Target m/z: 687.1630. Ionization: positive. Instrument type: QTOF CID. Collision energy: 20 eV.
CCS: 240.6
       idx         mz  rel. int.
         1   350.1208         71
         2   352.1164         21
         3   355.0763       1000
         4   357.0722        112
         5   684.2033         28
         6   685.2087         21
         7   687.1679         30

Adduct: [2M+Na]+
Formula: C13H20N2O4S2
Rdbe: 5
